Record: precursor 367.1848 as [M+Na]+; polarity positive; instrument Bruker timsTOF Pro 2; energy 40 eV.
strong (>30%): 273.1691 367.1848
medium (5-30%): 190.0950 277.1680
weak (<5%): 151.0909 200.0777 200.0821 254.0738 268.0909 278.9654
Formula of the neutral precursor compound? C17H24N6O2
Structure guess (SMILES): CC(C)N(C)c1cnn(C2CCCN(C(=O)c3cc[nH]n3)C2)c(=O)c1
Title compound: 5-[methyl(propan-2-yl)amino]-2-[1-(1H-pyrazole-3-carbonyl)piperidin-3-yl]-2,3-dihydropyridazin-3-one
